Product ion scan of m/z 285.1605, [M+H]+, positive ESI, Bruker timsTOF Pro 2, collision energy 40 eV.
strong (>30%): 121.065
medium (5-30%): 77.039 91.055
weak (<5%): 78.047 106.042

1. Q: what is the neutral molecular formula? C17H20N2O2
2. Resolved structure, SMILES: c1cc(OC2CCN(Cc3cccc(OC)c3)C2)ccn1
